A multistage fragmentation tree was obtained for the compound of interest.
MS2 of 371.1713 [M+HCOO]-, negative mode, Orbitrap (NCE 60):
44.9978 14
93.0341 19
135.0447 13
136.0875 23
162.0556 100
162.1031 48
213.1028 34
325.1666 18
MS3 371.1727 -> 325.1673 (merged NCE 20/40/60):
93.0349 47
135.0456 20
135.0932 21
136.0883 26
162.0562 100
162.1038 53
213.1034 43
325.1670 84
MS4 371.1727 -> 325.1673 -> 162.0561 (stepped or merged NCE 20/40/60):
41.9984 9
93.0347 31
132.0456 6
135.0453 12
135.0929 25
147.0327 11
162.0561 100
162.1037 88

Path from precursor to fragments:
C19H23N4O4- -(CH2O2)-> C18H21N4O2- -(C9H13N3)-> C9H8NO2-
1. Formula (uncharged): C18H22N4O2
2. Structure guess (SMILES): CC(C)c1nccc(N2CCN(C(=O)c3cccc(O)c3)CC2)n1
